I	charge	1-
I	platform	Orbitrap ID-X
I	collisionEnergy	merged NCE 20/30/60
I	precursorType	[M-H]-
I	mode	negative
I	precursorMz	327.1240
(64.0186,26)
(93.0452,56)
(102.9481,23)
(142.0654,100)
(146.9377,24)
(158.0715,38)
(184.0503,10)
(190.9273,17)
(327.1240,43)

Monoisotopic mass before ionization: 328.1324. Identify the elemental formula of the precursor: C20H15N4O-. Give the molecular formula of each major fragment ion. 184.0503 C10H6N3O-; 158.0715 C9H8N3-; 142.0654 C10H8N-; 93.0452 C5H5N2-; 64.0186 C4H2N-. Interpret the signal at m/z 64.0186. C4H2N-. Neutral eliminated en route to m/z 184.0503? C10H9N. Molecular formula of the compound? C20H16N4O. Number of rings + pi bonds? 15. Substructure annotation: amide, benzene ring, pyridine, pyrazole. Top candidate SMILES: Cc1c(C(=O)Nc2ccc3ccccc3c2)cnn1-c1ccccn1.
